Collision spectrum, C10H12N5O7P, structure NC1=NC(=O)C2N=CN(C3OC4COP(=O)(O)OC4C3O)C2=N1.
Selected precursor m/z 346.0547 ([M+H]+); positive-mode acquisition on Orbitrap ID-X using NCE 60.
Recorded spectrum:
Intense [> 30 %]: [152.0565]
Moderate [5–30 %]: [135.0299 / 153.0405]
Faint [≤ 5 %]: [110.0346 / 128.0452]
